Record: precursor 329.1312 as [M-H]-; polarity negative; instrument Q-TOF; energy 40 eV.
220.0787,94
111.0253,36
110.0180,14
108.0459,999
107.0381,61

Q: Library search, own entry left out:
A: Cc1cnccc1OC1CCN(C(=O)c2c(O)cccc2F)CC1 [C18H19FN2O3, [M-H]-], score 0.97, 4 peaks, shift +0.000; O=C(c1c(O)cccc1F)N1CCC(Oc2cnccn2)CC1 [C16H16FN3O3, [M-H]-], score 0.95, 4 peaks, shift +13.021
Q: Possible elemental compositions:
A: C20H23ClO2 (-0.5 ppm), C18H19FN2O3 (+1.5 ppm), C12H20FN6O2P (+4.7 ppm), C13H28ClFN2S2 (+5.5 ppm), C16H18F4N2O (+8.9 ppm); 57 CHNOPSFCl formulas within 10 ppm
Q: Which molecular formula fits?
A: C18H19FN2O3
Q: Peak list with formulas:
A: 220.0787 C12H11FNO2-, 108.0459 C6H6NO-, 107.0381 C6H5NO-
Q: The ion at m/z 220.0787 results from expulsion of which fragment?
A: C6H7NO
Q: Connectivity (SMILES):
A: c1ccc(C(=O)N2CCC(Oc3ccncc3C)CC2)c(O)c1F
Q: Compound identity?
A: 2-fluoro-6-{4-[(3-methylpyridin-4-yl)oxy]piperidine-1-carbonyl}phenol
